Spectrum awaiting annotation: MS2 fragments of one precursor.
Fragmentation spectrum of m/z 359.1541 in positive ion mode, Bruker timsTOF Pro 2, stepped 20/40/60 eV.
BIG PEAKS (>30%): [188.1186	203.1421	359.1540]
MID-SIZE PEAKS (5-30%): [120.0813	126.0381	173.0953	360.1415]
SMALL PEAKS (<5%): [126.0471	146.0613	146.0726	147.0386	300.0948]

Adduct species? [M+H]+. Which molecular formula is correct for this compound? C18H22N4O2S. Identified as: N-(2-tert-butyl-1-methyl-1H-1,3-benzodiazol-5-yl)-6-methylpyridine-3-sulfonamide. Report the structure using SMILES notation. O=S(=O)(Nc1ccc2c(c1)nc(C(C)(C)C)n2C)c1ccc(C)nc1.
